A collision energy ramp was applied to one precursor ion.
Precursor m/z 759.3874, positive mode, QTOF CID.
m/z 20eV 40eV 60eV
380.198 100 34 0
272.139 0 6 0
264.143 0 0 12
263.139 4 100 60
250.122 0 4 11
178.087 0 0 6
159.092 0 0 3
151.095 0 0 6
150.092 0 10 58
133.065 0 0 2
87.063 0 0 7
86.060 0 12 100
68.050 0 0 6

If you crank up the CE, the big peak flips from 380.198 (C22H26N3O3+) to 86.060 (C4H8NO+).
Q: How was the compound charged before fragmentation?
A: [2M+H]+
Q: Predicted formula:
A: C22H25N3O3
Q: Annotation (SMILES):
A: COc1ccc(C(CNC(=O)C2CC(O)CN2)c2c[nH]c3ccccc23)cc1
